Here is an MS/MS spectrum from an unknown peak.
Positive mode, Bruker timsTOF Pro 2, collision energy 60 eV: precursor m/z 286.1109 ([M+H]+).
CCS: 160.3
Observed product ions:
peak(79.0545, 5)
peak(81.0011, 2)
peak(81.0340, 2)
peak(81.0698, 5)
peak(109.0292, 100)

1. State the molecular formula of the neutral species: C13H19NO4S
2. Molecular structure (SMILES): Cc1ccc(C(=O)NC2CCCCC2S(C)(=O)=O)o1
3. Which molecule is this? N-[(1R,2R)-2-methanesulfonylcyclohexyl]-5-methylfuran-2-carboxamide
